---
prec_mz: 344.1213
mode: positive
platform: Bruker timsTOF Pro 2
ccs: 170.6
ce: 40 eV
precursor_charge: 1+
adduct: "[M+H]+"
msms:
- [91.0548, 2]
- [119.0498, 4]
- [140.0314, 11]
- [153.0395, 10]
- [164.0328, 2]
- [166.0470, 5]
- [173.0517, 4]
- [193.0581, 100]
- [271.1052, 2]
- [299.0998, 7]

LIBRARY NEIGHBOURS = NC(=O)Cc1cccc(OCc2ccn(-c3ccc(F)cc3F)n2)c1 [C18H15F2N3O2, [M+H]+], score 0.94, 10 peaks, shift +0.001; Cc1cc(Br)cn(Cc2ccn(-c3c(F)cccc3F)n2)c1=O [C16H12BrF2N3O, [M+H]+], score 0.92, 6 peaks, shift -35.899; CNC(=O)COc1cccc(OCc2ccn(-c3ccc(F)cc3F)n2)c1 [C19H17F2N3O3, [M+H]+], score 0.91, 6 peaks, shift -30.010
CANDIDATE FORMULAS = C9H17F3N7O2P (+2.0 ppm), C18H15F2N3O2 (+2.3 ppm), C10H14FN9O4 (-3.7 ppm), C13H16ClF2N7 (+4.8 ppm), C11H20F3N5S2 (+8.2 ppm); 69 CHNOPSFCl formulas within 10 ppm
FORMULA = C18H15F2N3O2
FRAGMENTS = 299.0998 C17H13F2N2O+, 193.0581 C10H7F2N2+
NEUTRAL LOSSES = CH3NO (formamide (or NH3 + CO)) to 299.0998
GROUPS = amide, benzene ring, pyrazole, aryl fluoride
SMILES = NC(=O)Cc1cccc(OCc2ccn(-c3c(F)cccc3F)n2)c1
